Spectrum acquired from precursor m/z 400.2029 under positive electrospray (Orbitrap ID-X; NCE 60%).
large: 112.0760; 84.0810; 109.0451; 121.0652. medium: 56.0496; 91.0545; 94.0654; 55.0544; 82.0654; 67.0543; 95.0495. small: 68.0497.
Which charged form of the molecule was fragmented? [M+H]+
Looking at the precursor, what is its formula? C22H27FN3O3+
What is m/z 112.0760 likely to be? C6H10NO+
Proposed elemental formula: C22H26FN3O3
Sum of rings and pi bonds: 11
Contained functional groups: amide, methoxy, urea, benzene ring, piperidine, aryl fluoride
Any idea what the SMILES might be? COc1cccc(CNC(=O)N2CCC(C(=O)NCc3ccc(F)cc3)CC2)c1
